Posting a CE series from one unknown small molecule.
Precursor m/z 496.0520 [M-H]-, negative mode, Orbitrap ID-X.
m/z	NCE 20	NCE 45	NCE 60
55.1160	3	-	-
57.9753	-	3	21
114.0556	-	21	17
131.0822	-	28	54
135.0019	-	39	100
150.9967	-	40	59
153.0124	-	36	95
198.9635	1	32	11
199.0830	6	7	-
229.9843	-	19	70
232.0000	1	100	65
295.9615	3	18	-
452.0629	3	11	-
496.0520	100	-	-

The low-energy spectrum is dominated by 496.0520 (C17H18N7O5S3-), the high-energy spectrum by 135.0019 (C6H3N2S-).
{"fragments": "452.0629 C16H18N7O3S3-; 295.9615 C10H6N3O2S3-; 198.9635 C6H3N2O2S2-; 153.0124 C6H5N2OS-; 150.9967 C6H3N2OS-; 135.0019 C6H3N2S-; 114.0556 C5H8NO2-", "formula": "C17H19N7O5S3", "class": "Organic acids and derivatives > Carboxylic acids and derivatives > Amino acids, peptides, and analogues", "smiles": "NC(N)=NCCCC(NC(=O)c1sccc1NS(=O)(=O)c1cccc2nsnc12)C(=O)O"}
